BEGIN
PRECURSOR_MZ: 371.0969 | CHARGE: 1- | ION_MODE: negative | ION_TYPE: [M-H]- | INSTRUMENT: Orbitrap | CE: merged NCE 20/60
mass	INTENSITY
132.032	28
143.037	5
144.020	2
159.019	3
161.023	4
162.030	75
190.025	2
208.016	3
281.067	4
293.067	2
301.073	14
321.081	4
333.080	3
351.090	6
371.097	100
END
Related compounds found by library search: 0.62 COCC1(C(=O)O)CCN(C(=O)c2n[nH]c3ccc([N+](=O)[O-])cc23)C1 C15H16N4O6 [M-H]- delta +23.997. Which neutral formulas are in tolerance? C15H15F3N4O4 (-1.0 ppm), C11H19F6N2O3P (+1.2 ppm), C17H22Cl2F4 (+1.9 ppm); 69 CHNOPSFCl formulas within 5 ppm. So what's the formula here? C15H15F3N4O4. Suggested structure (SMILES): O=C(c1n[nH]c2ccc([N+](=O)[O-])cc12)N1CCC(C(F)(F)F)C(CO)C1.
